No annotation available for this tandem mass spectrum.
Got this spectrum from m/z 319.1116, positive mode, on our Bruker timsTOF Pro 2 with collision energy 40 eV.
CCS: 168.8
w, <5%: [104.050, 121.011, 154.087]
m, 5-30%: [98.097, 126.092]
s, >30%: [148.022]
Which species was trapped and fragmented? [M+H]+
Write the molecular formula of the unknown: C16H18N2O3S
Identify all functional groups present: ester; lactam; benzene ring; thiazole
Structure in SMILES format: O=C(CN1CCCCCC1=O)OCc1nc2ccccc2s1
